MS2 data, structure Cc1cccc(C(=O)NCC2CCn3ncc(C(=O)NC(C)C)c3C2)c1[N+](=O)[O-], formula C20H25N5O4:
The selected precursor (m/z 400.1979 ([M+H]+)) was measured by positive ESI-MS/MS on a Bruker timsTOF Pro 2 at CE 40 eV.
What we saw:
strong (>30%): 341.125 [C17H17N4O4+]
medium (5-30%): 315.146 [C16H19N4O3+] 179.082 [C9H11N2O2+] 164.035 [C8H6NO3+] 161.071 [C9H9N2O+] 148.040 [C8H6NO2+]
weak (<5%): 147.056 [C8H7N2O+] 135.092 [C8H11N2+]
